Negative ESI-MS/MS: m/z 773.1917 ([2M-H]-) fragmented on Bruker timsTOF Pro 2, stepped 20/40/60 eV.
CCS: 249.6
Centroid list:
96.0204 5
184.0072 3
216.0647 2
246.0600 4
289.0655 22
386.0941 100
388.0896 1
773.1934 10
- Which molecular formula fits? C17H17N5O4S
- Assign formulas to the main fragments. 289.0655 C14H13N2O3S-; 184.0072 C7H6NO3S-; 96.0204 C3H2N3O-
- Proposed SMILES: c1cc(NS(=O)(=O)c2ccc(C(=O)NCc3n[nH]c(=O)[nH]3)cc2)ccc1C
- Name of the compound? 4-[(4-methylphenyl)sulfamoyl]-N-[(5-oxo-4,5-dihydro-1H-1,2,4-triazol-3-yl)methyl]benzamide
